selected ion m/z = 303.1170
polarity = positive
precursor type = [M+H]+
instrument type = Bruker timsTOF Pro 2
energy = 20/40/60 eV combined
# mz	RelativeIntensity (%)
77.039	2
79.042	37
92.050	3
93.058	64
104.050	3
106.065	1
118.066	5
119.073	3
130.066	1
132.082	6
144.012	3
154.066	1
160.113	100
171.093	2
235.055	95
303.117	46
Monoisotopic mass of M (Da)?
302.1089
Which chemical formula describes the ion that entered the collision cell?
C16H19N2O2S+
Annotated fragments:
235.055 C11H11N2O2S+, 160.113 C11H14N+, 132.082 C9H10N+, 93.058 C6H7N+, 79.042 C5H5N+
How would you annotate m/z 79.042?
C5H5N+
Which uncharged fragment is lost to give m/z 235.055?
C5H8
Which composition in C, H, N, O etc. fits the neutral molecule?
C16H18N2O2S
Double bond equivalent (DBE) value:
9
What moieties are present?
aniline nitrogen, sulfonamide, benzene ring, pyridine
Write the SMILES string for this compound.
O=S(=O)(c1cccnc1)N(c1ccccc1)C1CCCC1
